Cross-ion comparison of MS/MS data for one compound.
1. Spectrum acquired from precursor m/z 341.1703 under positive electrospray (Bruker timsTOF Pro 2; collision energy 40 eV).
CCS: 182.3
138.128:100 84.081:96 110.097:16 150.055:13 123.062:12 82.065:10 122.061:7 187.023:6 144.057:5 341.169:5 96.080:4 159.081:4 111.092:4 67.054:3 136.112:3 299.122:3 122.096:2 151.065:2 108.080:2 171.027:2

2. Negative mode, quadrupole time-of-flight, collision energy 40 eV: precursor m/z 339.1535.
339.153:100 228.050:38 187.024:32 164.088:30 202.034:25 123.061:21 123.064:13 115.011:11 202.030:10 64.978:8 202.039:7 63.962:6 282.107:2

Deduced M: 340.1630 from 341.1703 as [M+H]+, 340.1608 from 339.1535 as [M-H]-.
1. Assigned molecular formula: C17H25FN2O2S
2. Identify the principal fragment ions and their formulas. from the [M+H]+ precursor, 138.128 C9H16N+, 123.062 C8H8F+, 110.097 C7H12N+, 84.081 C5H10N+, 82.065 C5H8N+
3. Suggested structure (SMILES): Cc1cc(S(=O)(=O)NC2CCN(CC3CC3)CC2)cc(C)c1F
